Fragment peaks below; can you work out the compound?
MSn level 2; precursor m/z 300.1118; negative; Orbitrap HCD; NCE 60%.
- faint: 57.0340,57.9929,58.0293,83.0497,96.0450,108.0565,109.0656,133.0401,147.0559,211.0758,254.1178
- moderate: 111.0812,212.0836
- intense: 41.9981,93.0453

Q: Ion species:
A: [M+Cl]-
Q: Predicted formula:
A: C13H19N3O3
Q: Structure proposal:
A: O=C(CCCCCCC(=O)Nc1cccnc1)NO
Q: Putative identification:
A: pyroxamide
